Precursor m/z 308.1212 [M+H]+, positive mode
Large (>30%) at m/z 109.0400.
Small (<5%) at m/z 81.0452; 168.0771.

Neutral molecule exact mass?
307.1132
What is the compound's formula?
C15H15F2N3O2
SMILES:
Cn1cnc(C(=O)N2CC(O)CC2c2cc(F)ccc2F)c1
MS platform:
Bruker timsTOF Pro 2
Collision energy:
40 eV
CCS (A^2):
164.7
